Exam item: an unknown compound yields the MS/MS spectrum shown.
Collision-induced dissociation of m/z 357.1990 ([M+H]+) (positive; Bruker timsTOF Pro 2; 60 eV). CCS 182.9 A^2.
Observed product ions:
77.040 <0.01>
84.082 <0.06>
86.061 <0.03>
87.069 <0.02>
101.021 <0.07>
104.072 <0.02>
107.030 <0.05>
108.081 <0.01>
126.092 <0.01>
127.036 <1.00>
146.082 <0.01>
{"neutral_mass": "356.1911", "precursor_ion": "C18H27F2N2O3+", "fragments": "127.036 C7H5F2+, 84.082 C5H10N+", "formula": "C18H26F2N2O3", "groups": "amide, tertiary amine, benzene ring, morpholine, aryl fluoride", "smiles": "CN(C)C(=O)COCC1CN(Cc2ccc(F)c(F)c2)CC(C)(C)O1", "name": "2-({4-[(3,4-difluorophenyl)methyl]-6,6-dimethylmorpholin-2-yl}methoxy)-N,N-dimethylacetamide"}
